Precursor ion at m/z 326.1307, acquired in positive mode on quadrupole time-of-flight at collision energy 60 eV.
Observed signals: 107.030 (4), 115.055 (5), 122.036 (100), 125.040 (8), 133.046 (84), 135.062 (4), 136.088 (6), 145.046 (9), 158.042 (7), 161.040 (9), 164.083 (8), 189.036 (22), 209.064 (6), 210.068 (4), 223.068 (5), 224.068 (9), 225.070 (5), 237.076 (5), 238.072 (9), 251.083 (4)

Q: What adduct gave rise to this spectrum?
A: [M+H]+
Q: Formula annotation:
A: C18H16FN3O2
Q: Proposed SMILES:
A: O=C(Nc1cc2n(n1)CCCC2)c1occc1-c1ccc(F)cc1
Q: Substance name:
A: 3-(4-fluorophenyl)-N-{4H,5H,6H,7H-pyrazolo[1,5-a]pyridin-2-yl}furan-2-carboxamide
